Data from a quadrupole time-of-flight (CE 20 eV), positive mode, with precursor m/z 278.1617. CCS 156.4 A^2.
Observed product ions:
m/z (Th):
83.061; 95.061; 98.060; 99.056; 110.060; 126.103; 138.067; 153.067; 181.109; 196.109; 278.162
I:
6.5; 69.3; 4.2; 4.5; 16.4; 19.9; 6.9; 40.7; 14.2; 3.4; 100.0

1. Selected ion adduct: [M+H]+
2. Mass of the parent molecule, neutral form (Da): 277.1539
3. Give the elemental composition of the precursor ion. C13H20N5O2+
4. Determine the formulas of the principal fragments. 181.109 C8H13N4O+; 153.067 C7H9N2O2+; 126.103 C6H12N3+; 110.060 C6H8NO+; 95.061 C5H7N2+
5. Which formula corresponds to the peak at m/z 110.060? C6H8NO+
6. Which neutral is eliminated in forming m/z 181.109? C5H7NO
7. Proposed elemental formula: C13H19N5O2
8. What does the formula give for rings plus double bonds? 7
9. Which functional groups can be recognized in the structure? urea; pyrazole
10. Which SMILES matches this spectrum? Cc1noc(C)c1CNC(=O)N(C)Cc1cnn(C)c1
11. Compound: 1-[(3,5-dimethyl-1,2-oxazol-4-yl)methyl]-3-methyl-3-[(1-methyl-1H-pyrazol-4-yl)methyl]urea
